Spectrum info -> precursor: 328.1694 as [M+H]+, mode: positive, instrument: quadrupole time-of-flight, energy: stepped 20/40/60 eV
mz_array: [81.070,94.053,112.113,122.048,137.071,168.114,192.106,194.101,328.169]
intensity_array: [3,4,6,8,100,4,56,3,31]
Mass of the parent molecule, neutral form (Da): 327.1617
What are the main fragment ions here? 192.106 C8H18NO2S+; 168.114 C8H14N3O+; 137.071 C7H9N2O+; 122.048 C6H6N2O+; 112.113 C7H14N+
Assign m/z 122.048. C6H6N2O+
Empirical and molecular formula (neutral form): C15H25N3O3S
Elucidated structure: CC(C)c1cc(C(=O)N(C)C2CCCCC2S(C)(=O)=O)n[nH]1
Any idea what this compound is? N-(2-methanesulfonylcyclohexyl)-N-methyl-5-(propan-2-yl)-1H-pyrazole-3-carboxamide
